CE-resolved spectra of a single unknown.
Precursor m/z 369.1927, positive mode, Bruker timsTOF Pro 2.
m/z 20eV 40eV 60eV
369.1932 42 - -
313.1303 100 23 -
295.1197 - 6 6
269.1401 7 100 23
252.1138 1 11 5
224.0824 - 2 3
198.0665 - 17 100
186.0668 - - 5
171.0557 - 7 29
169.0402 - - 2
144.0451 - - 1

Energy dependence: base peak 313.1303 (C16H17N4O3+) at low CE -> 198.0665 (C11H8N3O+) at high CE.
ADDUCT: [M+H]+
FRAGMENTS: 313.1303 C16H17N4O3+, 269.1401 C15H17N4O+, 252.1138 C15H14N3O+, 198.0665 C11H8N3O+, 171.0557 C10H7N2O+
FORMULA: C20H24N4O3
SMILES: c12oc3ccccc3c1ncnc2N1CCC(NC(=O)OC(C)(C)C)CC1
